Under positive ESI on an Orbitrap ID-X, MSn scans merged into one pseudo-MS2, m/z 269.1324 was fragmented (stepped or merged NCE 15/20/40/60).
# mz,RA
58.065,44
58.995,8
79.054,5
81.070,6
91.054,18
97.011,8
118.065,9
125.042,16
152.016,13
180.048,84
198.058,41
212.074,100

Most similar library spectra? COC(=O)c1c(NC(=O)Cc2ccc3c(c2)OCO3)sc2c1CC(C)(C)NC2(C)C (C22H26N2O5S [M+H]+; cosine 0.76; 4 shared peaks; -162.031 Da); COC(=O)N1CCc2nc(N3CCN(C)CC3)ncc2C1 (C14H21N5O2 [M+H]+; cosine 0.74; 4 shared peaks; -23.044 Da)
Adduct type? [M+H]+
Neutral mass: 268.1245
Possible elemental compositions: C11H14F2N6 (+1.2 ppm), C10H21FN2O3S (-2.1 ppm), C13H20N2O2S (+2.1 ppm), C11H25O3PS (-4.0 ppm); 11 CHNOPSFCl formulas within 5 ppm
Identify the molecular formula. C13H20N2O2S
Major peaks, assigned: 212.074 C10H14NO2S+; 198.058 C9H12NO2S+; 180.048 C9H10NOS+; 152.016 C7H6NOS+; 97.011 C5H5S+; 81.070 C6H9+; 79.054 C6H7+; 58.065 C3H8N+
Can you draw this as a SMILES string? COC(=O)c1c(N)sc2c1CC(C)(C)NC2(C)C
